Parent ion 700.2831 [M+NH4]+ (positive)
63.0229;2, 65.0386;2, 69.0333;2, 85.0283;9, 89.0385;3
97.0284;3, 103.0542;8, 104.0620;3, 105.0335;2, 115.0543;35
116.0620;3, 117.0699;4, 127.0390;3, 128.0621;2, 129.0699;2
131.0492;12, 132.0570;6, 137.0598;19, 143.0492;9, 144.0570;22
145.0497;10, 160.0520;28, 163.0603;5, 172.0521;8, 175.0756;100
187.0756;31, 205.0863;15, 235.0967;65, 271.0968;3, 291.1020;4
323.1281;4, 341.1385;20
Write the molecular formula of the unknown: C32H42O16
NP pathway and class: Shikimates and Phenylpropanoids / Lignans
Known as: Pinoresinol diglucoside
Structure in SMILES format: O1CC2C(c3ccc(OC4OC(CO)C(O)C(O)C4O)c(OC)c3)OCC2C1c1ccc(OC2OC(CO)C(O)C(O)C2O)c(OC)c1
What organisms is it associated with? Eucommia ulmoides, Sedum sarmentosum, Eleutherococcus senticosus
MS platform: Orbitrap ID-X, MSn scans merged into one pseudo-MS2
Energy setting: merged NCE 15/20/40/60
